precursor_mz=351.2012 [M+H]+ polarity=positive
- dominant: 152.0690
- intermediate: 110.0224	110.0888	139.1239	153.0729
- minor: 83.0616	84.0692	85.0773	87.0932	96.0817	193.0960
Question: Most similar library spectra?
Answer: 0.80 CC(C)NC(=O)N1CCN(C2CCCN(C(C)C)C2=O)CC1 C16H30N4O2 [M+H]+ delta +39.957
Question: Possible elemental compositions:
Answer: C19H33Cl2F (-1.2 ppm), C15H25F3N4O2 (+2.7 ppm), C12H26N6O6 (+7.3 ppm), C17H28F2O5 (+9.8 ppm); 38 CHNOPSFCl formulas within 10 ppm
Question: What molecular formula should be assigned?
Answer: C15H25F3N4O2
Question: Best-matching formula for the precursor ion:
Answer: C15H26F3N4O2+
Question: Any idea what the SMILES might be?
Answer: CC(C)NC(=O)N1CCN(C2CCCN(CC(F)(F)F)C2=O)CC1
Question: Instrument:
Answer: Bruker timsTOF Pro 2
Question: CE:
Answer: 60 eV
Question: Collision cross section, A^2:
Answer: 182.7
